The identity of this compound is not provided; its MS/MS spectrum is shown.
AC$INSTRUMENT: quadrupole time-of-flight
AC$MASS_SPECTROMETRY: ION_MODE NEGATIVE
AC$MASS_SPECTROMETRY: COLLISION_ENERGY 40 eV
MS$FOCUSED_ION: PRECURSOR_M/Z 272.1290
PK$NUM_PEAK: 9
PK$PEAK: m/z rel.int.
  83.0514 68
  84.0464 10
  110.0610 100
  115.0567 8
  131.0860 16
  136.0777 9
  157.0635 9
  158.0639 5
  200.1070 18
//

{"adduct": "[M-H]-", "formula": "C16H19NO3", "smiles": "Cc1ccccc1C1CCCN1C(=O)C1CC1C(=O)O"}
